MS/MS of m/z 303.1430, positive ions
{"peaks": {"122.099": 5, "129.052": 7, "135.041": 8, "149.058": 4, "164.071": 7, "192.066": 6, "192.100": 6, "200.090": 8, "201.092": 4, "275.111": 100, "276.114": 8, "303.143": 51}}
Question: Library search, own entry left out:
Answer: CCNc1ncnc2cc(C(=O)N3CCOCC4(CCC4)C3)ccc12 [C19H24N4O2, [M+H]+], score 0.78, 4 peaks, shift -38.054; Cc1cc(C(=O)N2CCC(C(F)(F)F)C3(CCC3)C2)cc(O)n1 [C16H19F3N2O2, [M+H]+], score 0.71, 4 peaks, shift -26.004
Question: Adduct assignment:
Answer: [M+H]+
Question: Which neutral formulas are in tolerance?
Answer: C8H23FN6OS2 (-0.5 ppm), C13H17F3N4O (+0.9 ppm), C11H22F3N2O2P (-4.6 ppm), C14H26Cl2F2 (-7.4 ppm); 34 CHNOPSFCl formulas within 10 ppm
Question: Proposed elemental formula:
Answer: C13H17F3N4O
Question: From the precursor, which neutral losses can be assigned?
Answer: C2H4 (ethylene) to 275.111
Question: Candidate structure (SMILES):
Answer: Cn1nncc1C(=O)N1CCC(C(F)(F)F)C2(CCC2)C1
Question: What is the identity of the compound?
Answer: 6-(1-methyl-1H-1,2,3-triazole-5-carbonyl)-9-(trifluoromethyl)-6-azaspiro[3.5]nonane
Question: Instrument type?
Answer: Bruker timsTOF Pro 2
Question: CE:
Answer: 40 eV
Question: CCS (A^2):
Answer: 191.6
